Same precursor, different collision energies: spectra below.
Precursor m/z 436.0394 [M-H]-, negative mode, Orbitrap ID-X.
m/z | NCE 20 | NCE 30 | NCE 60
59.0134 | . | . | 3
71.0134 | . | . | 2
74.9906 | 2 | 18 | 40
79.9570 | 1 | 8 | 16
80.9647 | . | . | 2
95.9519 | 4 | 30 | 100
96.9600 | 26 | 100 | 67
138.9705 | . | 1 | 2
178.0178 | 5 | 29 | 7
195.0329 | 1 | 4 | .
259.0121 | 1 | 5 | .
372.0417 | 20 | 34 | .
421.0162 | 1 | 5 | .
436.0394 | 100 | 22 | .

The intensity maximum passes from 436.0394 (C12H22NO10S3-) at low energy to 95.9519 (O4S-) at high energy.
Write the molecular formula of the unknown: C12H23NO10S3
Biosynthetic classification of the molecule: Amino acids and Peptides; Amino acid glycosides
Suggested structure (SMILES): C[S+]([O-])CCCCC(=NOS(=O)(=O)O)SC1OC(CO)C(O)C(O)C1O
Identify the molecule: Glucoraphanin
Common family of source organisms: Brassicaceae
